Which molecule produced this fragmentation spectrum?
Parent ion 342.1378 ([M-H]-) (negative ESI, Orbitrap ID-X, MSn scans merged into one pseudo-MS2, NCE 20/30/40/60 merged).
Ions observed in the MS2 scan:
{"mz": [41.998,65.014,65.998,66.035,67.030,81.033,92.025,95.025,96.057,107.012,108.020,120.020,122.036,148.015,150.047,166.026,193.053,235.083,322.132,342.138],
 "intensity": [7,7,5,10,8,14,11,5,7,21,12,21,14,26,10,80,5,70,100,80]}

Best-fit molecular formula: C14H19F2N5O3. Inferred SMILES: O=C(Cn1cc(NC(=O)N2CCC(F)(F)C2)cn1)N1CCOCC1.
